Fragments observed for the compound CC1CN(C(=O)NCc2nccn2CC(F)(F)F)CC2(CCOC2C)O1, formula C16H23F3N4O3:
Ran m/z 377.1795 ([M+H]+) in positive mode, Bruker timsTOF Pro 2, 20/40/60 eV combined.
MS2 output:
DOMINANT [>30%] at m/z 163.0490; 206.0545.
INTERMEDIATE [5-30%] at m/z 172.1339; 377.1801.
MINOR [<5%] at m/z 88.0765.
Collision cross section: 187.5
